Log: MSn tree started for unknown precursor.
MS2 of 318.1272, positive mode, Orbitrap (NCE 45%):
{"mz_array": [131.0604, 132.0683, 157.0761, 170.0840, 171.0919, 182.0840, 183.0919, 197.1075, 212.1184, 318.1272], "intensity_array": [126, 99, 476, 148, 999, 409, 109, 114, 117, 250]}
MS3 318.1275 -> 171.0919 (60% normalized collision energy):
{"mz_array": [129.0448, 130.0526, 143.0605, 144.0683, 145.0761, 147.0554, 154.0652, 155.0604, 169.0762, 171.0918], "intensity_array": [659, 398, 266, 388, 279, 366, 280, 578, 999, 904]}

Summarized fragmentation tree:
C16H20N3O2S+ -(C5H9NO2S)-> C11H11N2+
- Precursor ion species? [M+H]+
- Candidate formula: C16H19N3O2S
- Exam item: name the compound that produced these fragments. 2-[1-(cyclopropanesulfonyl)piperidin-4-yl]-1,8-naphthyridine
- Best-matching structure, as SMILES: N1(S(=O)(=O)C2CC2)CCC(c2ccc3cccnc3n2)CC1
